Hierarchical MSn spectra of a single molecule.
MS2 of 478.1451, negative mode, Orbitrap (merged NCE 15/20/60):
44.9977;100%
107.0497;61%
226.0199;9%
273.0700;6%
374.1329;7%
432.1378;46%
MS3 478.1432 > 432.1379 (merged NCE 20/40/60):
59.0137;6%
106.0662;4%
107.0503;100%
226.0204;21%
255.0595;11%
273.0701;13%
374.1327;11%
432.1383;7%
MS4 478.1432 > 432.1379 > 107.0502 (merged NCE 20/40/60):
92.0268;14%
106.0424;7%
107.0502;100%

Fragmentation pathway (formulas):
C25H24N3O5S- -(CH2O2)-> C24H22N3O3S- -(C17H15N3O2S)-> C7H7O-
1. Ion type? [M+HCOO]-
2. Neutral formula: C24H23N3O3S
3. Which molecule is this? N-[(6-ETHYL-5-OXO-5,6-DIHYDROPYRIDO[2,3-B][1,5]BENZOTHIAZEPIN-9-YL)METHYL]-2-(3-METHYLPHENOXY)ACETAMIDE
4. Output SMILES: CCN1C(=O)c2cccnc2Sc2cc(CNC(=O)COc3cccc(C)c3)ccc21
